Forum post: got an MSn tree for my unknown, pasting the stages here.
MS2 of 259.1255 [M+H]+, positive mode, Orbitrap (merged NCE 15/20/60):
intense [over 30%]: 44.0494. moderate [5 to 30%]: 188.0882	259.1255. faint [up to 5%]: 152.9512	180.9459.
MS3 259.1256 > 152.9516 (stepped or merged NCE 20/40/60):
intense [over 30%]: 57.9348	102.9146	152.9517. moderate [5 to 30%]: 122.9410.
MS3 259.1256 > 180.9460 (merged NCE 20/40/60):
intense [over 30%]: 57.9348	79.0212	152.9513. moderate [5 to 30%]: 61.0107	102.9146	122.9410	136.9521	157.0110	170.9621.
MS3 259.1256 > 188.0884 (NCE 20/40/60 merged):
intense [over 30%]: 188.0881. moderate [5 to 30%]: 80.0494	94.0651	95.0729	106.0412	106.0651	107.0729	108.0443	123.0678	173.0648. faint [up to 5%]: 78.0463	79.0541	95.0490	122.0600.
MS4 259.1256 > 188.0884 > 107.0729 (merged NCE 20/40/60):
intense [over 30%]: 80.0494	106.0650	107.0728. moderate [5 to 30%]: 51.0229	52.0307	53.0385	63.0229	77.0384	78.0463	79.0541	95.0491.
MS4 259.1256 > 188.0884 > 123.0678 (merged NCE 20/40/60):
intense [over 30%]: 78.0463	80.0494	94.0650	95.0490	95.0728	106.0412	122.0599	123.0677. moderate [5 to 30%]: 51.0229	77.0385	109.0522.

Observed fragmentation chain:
C12H17F2N2O2+ -(C3H5NO)-> C9H12F2NO+ -(C2H3F2O)-> C7H9N+
C12H17F2N2O2+ -(C3H5NO)-> C9H12F2NO+ -(C2H3F2)-> C7H9NO+
{"formula": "C12H16F2N2O2", "smiles": "c1(OCC(F)F)cc(NC(=O)C(C)N)ccc1C"}
